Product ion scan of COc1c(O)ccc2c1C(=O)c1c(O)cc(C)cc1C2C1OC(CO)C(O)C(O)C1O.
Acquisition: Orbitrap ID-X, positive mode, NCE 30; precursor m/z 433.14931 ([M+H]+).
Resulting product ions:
69.03356 3;
85.02850 14;
97.02859 4;
127.03915 5;
145.04977 2;
256.07342 100;
271.09705 55;
403.10278 7;
418.12701 2;
433.14926 6
